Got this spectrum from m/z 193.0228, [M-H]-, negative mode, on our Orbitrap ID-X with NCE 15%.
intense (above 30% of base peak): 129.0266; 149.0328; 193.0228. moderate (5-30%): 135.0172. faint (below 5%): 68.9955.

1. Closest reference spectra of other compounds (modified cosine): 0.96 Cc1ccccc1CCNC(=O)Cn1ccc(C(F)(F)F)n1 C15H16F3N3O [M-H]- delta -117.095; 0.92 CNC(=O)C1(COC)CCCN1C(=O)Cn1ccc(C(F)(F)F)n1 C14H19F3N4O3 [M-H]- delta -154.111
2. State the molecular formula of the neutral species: C6H5F3N2O2
3. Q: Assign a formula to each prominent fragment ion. 149.0328 C5H4F3N2-; 135.0172 C4H2F3N2-; 129.0266 C5H3F2N2-
4. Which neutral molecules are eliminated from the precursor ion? CO2 (carbon dioxide) to 149.0328
5. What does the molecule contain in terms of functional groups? carboxylic acid, pyrazole, trifluoromethyl
6. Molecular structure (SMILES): O=C(O)Cn1ccc(C(F)(F)F)n1
